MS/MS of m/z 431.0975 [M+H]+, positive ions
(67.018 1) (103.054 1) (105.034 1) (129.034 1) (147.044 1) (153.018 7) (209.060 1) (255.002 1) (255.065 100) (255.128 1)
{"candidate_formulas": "C21H18O10 (+0.5 ppm), C22H22O5S2 (-1.5 ppm), C15H19FN6O4S2 (+2.1 ppm), C15H27O8PS2 (+4.0 ppm); 162 CHNOPSFCl formulas within 5 ppm", "formula": "C21H18O10", "precursor_ion": "C21H19O10+", "diagnostic_ions": "153.018 = flavonoid A-ring RDA ion (1,3A+)", "class": "Flavonoid glycosides", "np_class": "Shikimates and Phenylpropanoids / Flavonoids / Flavones", "smiles": "O=C(O)C1OC(Oc2cc(O)c3c(=O)cc(-c4ccccc4)oc3c2)C(O)C(O)C1O", "name": "Chrysin 7-glucuronide", "instrument": "Orbitrap ID-X", "collision_energy": "60% (normalized)"}
